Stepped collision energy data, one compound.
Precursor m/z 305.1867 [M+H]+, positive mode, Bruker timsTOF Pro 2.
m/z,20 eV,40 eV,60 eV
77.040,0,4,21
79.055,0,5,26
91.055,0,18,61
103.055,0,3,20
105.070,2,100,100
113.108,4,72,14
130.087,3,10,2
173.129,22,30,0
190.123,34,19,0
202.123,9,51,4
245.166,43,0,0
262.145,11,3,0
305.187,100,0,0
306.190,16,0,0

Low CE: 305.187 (C17H25N2O3+) most intense. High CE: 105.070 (C8H9+) most intense.
fragments: 262.145 C15H20NO3+, 245.166 C15H21N2O+, 202.123 C13H16NO+, 190.123 C12H16NO+, 173.129 C8H17N2O2+, 113.108 C6H13N2+, 105.070 C8H9+, 103.055 C8H7+
formula: C17H24N2O3
smiles: O=C(O)CCN1CCCN(C(=O)CCc2ccccc2)CC1
name: 3-[4-(3-phenylpropanoyl)-1,4-diazepan-1-yl]propanoic acid
